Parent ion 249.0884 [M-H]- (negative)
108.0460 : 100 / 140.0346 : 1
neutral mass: 250.0954
formula: C12H14N2O4
smiles: O=C(O)CC1(NC(=O)c2cc(C3CC3)on2)CC1
name: 2-[1-(5-cyclopropyl-1,2-oxazole-3-amido)cyclopropyl]acetic acid
instrument: Bruker timsTOF Pro 2
collision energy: 20 eV
ccs: 218.0
